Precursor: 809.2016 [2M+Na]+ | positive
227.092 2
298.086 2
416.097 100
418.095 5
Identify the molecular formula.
C19H23NO4S2
Which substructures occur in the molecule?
amide; sulfone; benzene ring; thiophene
Molecular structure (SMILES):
c1csc(CN(C(=O)c2ccccc2OCCC)C2CCS(=O)(=O)C2)c1
Instrument:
Bruker timsTOF Pro 2
Collision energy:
60 eV
Collision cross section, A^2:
274.7
